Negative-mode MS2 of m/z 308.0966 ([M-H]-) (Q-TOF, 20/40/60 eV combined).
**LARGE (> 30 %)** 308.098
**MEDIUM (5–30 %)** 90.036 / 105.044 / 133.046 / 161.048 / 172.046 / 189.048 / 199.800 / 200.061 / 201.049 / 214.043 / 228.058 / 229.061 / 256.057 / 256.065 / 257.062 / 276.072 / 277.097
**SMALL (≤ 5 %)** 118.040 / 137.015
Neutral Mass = 309.1037
Precursor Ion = C13H12F2N5O2-
Fragments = 277.097 C12H12FN5O2-; 276.072 C12H8F2N5O-; 201.049 C8H7F2N2O2-; 118.040 C6H4N3-; 105.044 C6H5N2-
Formula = C13H13F2N5O2
Rdbe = 9
Smiles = COC1CN(C(=O)c2ncc(F)cc2F)CC1c1c[nH]nn1
Name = 3,5-difluoro-2-[(3S,4S)-3-methoxy-4-(1H-1,2,3-triazol-4-yl)pyrrolidine-1-carbonyl]pyridine
